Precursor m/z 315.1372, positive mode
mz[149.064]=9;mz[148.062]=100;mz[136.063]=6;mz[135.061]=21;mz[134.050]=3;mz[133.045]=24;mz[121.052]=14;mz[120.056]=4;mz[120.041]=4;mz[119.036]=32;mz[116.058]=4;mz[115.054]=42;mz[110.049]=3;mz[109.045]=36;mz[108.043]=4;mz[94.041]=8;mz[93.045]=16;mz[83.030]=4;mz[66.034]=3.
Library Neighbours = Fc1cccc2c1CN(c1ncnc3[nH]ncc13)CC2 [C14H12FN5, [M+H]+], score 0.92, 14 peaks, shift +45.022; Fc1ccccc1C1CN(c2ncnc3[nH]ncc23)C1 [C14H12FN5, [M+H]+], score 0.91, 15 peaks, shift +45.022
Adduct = [M+H]+
Candidate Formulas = C14H28ClFS2 (-1.8 ppm), C15H15FN6O (+2.5 ppm), C17H21F3S (-5.4 ppm), C11H21ClF2N4O2 (-7.0 ppm), C16H20F2O4 (-9.7 ppm); 48 CHNOPSFCl formulas within 10 ppm
Formula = C15H15FN6O
Precursor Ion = C15H16FN6O+
Smiles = NC(=O)C(CNc1ncnc2[nH]ncc12)Cc1ccc(F)cc1
Name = 2-[(4-fluorophenyl)methyl]-3-({1H-pyrazolo[3,4-d]pyrimidin-4-yl}amino)propanamide
Instrument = Bruker timsTOF Pro 2
Collision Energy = 60 eV
Ccs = 171.0
